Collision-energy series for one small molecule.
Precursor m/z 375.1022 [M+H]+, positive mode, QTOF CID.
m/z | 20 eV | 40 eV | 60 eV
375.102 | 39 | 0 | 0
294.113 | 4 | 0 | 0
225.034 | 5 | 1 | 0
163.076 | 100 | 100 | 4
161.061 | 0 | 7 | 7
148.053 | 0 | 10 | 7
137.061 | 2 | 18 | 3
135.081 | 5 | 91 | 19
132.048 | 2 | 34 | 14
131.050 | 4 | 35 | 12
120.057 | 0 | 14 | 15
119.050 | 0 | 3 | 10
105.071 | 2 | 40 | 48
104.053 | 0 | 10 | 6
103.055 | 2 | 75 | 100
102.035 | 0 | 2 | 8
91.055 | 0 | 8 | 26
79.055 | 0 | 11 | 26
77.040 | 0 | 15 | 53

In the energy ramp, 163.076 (C10H11O2+) starts as the base peak and 103.055 (C8H7+) ends as it.
fragments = 163.076 C10H11O2+, 137.061 C8H9O2+, 135.081 C9H11O+, 131.050 C9H7O+, 120.057 C8H8O+, 105.071 C8H9+, 103.055 C8H7+, 91.055 C7H7+
formula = C18H18N2O5S
smiles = COc1cccc2c1OCC(NS(=O)(=O)Cc1noc3ccccc13)C2
name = 1-(1,2-benzoxazol-3-yl)-N-(8-methoxy-3,4-dihydro-2H-1-benzopyran-3-yl)methanesulfonamide
